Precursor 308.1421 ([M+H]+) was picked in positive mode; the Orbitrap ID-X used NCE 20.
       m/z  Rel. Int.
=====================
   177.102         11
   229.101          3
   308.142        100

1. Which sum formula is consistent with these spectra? C15H21N3O2S
2. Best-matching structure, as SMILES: O=C(C1CN(Cc2ccncc2)CCO1)N1CCSCC1
